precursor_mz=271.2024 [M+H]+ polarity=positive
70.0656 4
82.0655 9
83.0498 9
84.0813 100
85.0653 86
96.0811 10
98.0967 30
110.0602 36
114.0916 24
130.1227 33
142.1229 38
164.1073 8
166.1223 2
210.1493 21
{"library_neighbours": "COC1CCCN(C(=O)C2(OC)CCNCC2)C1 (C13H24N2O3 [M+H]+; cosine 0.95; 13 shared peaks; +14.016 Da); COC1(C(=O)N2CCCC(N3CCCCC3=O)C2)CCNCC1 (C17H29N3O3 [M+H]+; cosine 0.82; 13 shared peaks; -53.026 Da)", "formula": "C14H26N2O3", "fragments": "142.1229 C8H16NO+; 130.1227 C7H16NO+; 110.0602 C6H8NO+; 85.0653 C5H9O+; 84.0813 C5H10N+", "rdbe": "3", "smiles": "O=C(N1CCCC(OCC)C1)C1(OC)CCNCC1", "instrument": "Bruker timsTOF Pro 2", "collision_energy": "40 eV", "ccs": "159.3"}
